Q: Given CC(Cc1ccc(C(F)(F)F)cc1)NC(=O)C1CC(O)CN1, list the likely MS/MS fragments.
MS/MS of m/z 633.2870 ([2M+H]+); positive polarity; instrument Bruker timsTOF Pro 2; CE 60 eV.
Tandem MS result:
86.060 100% [C4H8NO+]; 187.075 16%; 204.099 10% [C10H13F3N+]
CCS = 223.4
